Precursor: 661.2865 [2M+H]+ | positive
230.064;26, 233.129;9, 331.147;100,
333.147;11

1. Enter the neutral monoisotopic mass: 330.1402
2. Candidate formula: C18H22N2O2S
3. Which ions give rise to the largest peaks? 331.147 C18H23N2O2S+; 233.129 C13H17N2O2+; 230.064 C13H12NOS+
4. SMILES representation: Cc1ccc(CNc2cccc(C(=O)N3CCCC(O)C3)c2)s1
5. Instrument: Bruker timsTOF Pro 2
6. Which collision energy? 40 eV
7. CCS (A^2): 249.2
